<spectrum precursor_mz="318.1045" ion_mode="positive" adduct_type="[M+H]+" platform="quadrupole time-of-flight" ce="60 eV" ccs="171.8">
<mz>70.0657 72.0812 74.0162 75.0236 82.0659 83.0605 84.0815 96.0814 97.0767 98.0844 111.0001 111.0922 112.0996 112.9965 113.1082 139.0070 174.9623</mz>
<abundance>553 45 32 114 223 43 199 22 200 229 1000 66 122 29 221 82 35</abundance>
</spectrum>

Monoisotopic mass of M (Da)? 317.0965
Write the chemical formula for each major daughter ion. 111.0001 C6H4Cl+, 98.0844 C5H10N2+, 70.0657 C4H8N+
Propose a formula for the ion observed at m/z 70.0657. C4H8N+
For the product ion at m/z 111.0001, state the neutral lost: C7H17N3O2S
Which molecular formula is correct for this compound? C13H20ClN3O2S
Candidate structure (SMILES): CN1CCN(C)C(CNS(=O)(=O)c2ccc(Cl)cc2)C1
Give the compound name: 4-chloro-N-[(1,4-dimethylpiperazin-2-yl)methyl]benzene-1-sulfonamide
